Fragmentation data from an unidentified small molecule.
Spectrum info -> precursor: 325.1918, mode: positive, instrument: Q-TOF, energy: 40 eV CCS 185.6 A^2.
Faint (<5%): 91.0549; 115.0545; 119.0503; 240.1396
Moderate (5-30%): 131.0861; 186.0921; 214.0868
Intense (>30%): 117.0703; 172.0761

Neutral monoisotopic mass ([M+H]+): 325.1918 - 1.0073 = 324.1845 Da
Formula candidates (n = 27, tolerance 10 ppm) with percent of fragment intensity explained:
C20H24N2O2 +2.3 ppm, 97%
C10H22F2N8O2 +3.5 ppm, 61%
C13H21FN8O +7.1 ppm, 87%
On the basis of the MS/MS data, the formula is C20H24N2O2 (+2.3 ppm; 10 rings and double bonds).
Taking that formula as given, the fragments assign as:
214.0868 C13H12NO2+, loss of C7H13N
186.0921 C12H12NO+, loss of C8H13NO
172.0761 C11H10NO+, loss of C9H15NO
119.0503 C8H7O+, loss of C12H18N2O
Product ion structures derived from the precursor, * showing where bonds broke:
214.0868 *C(=O)CCc1ncc(-c2ccc(C)cc2)o1
186.0921 *CCc1ncc(-c2ccc(C)cc2)o1
172.0761 *Cc1ncc(-c2ccc(C)cc2)o1
Pretty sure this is Cc1ccc(-c2cnc(CCC(=O)N(CC3CC3)C3CC3)o2)cc1 - formula checks out as C20H24N2O2.
